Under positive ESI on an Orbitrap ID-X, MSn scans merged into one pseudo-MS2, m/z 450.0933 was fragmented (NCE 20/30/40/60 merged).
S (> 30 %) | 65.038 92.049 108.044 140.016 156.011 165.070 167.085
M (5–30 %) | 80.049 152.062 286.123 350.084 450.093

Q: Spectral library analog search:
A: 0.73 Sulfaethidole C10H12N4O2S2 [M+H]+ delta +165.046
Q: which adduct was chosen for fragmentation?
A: [M+H]+
Q: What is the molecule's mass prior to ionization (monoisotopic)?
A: 449.0868
Q: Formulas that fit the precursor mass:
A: C23H19N3O3S2 (-1.7 ppm), C13H14F3N9O4S (+4.2 ppm), C19H15N9OS2 (+4.3 ppm), C12H22ClF2N7O3S2 (-4.9 ppm); 152 CHNOPSFCl formulas within 5 ppm
Q: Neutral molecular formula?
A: C23H19N3O3S2
Q: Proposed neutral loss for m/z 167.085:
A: C10H9N3O3S2
Q: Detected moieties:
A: amide; sulfonamide; benzene ring; thiazole
Q: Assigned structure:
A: O=C(Nc1ccc(S(=O)(=O)Nc2nccs2)cc1)C(c1ccccc1)c1ccccc1
